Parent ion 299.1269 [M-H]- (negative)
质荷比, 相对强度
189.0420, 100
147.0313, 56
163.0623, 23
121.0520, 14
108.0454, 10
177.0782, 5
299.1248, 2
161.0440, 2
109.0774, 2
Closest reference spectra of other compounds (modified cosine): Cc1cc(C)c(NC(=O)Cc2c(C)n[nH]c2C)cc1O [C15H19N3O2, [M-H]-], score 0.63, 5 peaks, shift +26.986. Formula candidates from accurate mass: C16H19F3O2 (+1.5 ppm), C14H16N6O2 (+2.3 ppm), C12H26FO3PS (+5.8 ppm), C7H21FN8S2 (+9.0 ppm), C13H23F3O2S (-9.7 ppm); 39 CHNOPSFCl formulas within 10 ppm. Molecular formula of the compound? C14H16N6O2. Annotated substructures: amide; furan; pyrazole. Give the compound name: 1,3,5-trimethyl-N-[5-(5-methylfuran-2-yl)-4H-1,2,4-triazol-3-yl]-1H-pyrazole-4-carboxamide. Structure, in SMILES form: Cc1ccc(-c2nnc(NC(=O)c3c(C)nn(C)c3C)[nH]2)o1. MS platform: Bruker timsTOF Pro 2. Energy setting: 40 eV. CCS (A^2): 179.8.
